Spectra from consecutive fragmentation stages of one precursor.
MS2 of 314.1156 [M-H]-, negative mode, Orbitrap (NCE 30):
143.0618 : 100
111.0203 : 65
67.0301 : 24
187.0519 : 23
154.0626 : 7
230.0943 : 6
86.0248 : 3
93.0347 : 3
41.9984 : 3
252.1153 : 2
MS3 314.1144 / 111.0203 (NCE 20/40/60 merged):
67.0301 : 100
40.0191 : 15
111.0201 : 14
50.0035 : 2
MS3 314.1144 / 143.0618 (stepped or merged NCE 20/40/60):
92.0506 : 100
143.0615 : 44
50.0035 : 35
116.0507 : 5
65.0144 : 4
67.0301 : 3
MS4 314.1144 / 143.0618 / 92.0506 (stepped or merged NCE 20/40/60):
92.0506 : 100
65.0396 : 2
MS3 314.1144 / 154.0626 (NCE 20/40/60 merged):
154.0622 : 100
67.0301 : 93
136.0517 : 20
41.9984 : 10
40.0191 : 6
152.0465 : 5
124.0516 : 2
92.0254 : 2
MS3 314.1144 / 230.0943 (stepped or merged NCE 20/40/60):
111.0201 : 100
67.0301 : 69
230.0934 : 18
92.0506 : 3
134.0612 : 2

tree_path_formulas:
C16H16N3O4-, minus C7H9NO4 gives C9H7N2-, minus C3HN gives C6H6N-
C16H16N3O4-, minus C10H8O2 gives C6H8N3O2-
C16H16N3O4-, minus C4H4O2 gives C12H12N3O2-
Q: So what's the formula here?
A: C16H17N3O4
Q: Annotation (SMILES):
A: O=C(O)CC1CN(C(=O)c2cncn2-c2ccccc2)CCO1
Q: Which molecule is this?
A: 2-[4-(1-phenyl-1H-imidazole-5-carbonyl)morpholin-2-yl]acetic acid
